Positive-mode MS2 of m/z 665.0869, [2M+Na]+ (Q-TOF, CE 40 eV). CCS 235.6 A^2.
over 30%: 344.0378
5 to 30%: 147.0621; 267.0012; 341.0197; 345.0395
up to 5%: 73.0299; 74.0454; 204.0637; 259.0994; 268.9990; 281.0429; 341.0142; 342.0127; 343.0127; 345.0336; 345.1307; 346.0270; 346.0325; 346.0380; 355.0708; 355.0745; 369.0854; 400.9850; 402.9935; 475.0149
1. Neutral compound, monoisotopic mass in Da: 321.0482
2. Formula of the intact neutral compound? C12H13F2NO5S
3. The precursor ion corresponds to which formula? C24H26F4N2NaO10S2+
4. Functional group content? carboxylic acid, sulfonamide, benzene ring, morpholine, aryl fluoride
5. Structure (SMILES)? O=C(O)C1COCCN1S(=O)(=O)Cc1cccc(F)c1F
